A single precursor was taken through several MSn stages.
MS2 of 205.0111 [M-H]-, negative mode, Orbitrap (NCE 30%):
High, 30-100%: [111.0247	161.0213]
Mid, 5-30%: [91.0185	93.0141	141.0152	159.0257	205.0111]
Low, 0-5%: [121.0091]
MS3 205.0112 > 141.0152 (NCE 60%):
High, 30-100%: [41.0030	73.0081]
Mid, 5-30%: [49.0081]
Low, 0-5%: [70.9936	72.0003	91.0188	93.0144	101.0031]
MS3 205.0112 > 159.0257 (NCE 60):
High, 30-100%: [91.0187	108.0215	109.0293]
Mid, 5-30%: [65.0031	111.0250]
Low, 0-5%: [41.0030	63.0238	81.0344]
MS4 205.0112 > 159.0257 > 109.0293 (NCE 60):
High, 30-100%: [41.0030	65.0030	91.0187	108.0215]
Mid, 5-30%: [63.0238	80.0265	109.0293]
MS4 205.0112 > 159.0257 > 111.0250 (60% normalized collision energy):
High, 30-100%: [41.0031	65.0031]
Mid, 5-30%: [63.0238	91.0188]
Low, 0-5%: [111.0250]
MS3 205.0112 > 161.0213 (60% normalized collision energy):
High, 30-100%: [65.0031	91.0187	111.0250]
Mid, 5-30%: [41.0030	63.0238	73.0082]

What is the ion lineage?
C8H4F3O3- -(CHFO2)-> C7H3F2O-
C8H4F3O3- -(CO2)-> C7H4F3O-
Suggest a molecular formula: C8H5F3O3. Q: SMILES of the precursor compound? c1c(C(=O)O)ccc(OC(F)F)c1F. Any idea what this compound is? 4-(difluoromethoxy)-3-fluorobenzoic acid.
